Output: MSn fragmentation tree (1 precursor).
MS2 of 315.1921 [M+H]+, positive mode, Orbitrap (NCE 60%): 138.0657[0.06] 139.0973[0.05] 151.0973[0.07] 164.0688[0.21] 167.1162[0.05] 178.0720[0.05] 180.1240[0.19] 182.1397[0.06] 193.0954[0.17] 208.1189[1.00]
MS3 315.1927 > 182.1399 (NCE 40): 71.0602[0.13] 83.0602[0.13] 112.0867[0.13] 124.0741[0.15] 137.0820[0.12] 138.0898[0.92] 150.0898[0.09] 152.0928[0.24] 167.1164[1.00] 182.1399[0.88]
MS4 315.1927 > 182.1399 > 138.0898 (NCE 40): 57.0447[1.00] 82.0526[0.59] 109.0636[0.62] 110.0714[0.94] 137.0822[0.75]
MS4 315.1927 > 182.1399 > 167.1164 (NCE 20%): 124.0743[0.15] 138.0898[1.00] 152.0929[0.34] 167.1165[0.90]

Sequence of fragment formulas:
C16H23N6O+ -(C8H7NO)-> C8H16N5+ -(C2H6N)-> C6H10N4+
C16H23N6O+ -(C8H7NO)-> C8H16N5+ -(CH3)-> C7H13N5+
Best-fit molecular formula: C16H22N6O. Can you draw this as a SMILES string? Cc1ccccc1NC(=O)Nc1cnc(N(C)C)nc1N(C)C.
